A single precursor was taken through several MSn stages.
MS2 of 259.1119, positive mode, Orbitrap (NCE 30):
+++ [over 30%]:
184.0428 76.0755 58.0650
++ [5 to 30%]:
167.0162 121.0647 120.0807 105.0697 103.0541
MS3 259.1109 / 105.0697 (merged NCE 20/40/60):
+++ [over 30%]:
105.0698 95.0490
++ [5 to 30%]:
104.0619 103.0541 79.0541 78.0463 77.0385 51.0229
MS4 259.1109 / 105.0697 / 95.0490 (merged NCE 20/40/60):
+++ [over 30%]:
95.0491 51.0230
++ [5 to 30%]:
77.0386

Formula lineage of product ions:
C11H19N2O3S+, minus C3H10N2O3S gives C8H9+
1. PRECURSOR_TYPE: [M+H]+
2. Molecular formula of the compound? C11H18N2O3S
3. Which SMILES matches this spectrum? CC(O)CNC(C)c1cccc(S(N)(=O)=O)c1
